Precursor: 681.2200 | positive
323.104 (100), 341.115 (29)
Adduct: [2M+H]+
Formula: C18H16N2O5
Fragments: 323.104 C18H15N2O4+
Smiles: O=C1COc2ccc(C(=O)NCCc3cccc(C(=O)O)c3)cc2N1
Instrument: Bruker timsTOF Pro 2
Collision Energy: 40 eV
Ccs: 236.8
